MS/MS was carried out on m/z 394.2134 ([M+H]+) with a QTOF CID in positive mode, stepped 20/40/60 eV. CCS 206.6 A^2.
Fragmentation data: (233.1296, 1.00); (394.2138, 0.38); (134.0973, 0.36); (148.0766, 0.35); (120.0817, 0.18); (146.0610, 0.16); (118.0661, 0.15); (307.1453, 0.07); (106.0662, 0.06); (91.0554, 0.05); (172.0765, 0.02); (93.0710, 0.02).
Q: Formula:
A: C23H27N3O3
Q: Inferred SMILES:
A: Cc1c(NCC(=O)N2c3ccccc3CC2C)cccc1C(=O)N1CCOCC1
